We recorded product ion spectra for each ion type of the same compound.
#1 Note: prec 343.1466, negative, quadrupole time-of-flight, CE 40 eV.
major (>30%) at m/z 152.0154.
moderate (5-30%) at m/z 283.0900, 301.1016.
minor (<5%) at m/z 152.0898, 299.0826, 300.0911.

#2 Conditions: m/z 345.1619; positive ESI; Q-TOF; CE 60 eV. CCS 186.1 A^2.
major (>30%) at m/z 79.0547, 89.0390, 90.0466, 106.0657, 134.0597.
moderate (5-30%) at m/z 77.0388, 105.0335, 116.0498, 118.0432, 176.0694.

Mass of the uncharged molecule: 344.1539 from 343.1466 as [M-H]-, 344.1546 from 345.1619 as [M+H]+.
1. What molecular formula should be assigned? C19H21FN2O3
2. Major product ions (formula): from the [M+H]+ precursor, 134.0597 C8H8NO+, 106.0657 C7H8N+, 90.0466 C7H6+, 89.0390 C7H5+, 79.0547 C6H7+
3. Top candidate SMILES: CC(=O)NCc1ccc(C(=O)Nc2cc(F)ccc2OC(C)C)cc1
4. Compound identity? 4-(acetamidomethyl)-N-[5-fluoro-2-(propan-2-yloxy)phenyl]benzamide
